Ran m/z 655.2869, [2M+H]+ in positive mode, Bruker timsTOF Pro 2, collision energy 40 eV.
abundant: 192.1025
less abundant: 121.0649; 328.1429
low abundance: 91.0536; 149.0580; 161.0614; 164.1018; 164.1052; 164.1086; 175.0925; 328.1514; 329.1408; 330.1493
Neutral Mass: 327.1383
Formula: C18H18FN3O2
Smiles: CN(C)C(=O)COc1cccc(CNc2cccc(F)c2C#N)c1
